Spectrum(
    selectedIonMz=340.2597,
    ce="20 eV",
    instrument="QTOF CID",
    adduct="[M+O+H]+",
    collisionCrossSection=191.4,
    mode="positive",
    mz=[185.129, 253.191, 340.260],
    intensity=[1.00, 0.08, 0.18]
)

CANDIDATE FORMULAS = C18H33N3O2 (+0.7 ppm), C11H33N9S (-1.4 ppm), C13H34ClN7 (+3.4 ppm), C11H30FN9O (+5.5 ppm), C16H32F3N3 (+8.3 ppm); 7 CHNOPSFCl formulas within 10 ppm
FORMULA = C18H33N3O2
PRECURSOR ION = C18H34N3O3+
RDBE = 4
GROUPS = tertiary amine, urea, pyrrolidine
SMILES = CC(CCN1CCCC1)NC(=O)NC1CCOC2(CCCC2)C1
NAME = 1-{6-oxaspiro[4.5]decan-9-yl}-3-[4-(pyrrolidin-1-yl)butan-2-yl]urea
